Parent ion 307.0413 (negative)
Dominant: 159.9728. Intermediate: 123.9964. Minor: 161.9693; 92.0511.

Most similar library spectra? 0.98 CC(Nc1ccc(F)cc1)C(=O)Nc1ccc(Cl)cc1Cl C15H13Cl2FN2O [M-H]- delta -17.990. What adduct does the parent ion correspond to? [M-H]-. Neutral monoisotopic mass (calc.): 308.0483. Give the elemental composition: C15H14Cl2N2O. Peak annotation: 159.9728 C6H4Cl2N-; 123.9964 C6H3ClN-. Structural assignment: CC(Nc1ccccc1)C(=O)Nc1ccc(Cl)cc1Cl. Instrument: Bruker timsTOF Pro 2. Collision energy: 40 eV. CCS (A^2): 170.5.
